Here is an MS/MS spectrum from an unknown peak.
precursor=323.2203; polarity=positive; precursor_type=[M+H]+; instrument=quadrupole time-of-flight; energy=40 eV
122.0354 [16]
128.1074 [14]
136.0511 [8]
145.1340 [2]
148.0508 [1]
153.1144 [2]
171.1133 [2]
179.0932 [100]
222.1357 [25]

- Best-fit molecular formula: C15H26N6O2
- Identify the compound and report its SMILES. CC1CN(CCNC(=O)Nc2cc3n(n2)CCN(C)C3)CCO1
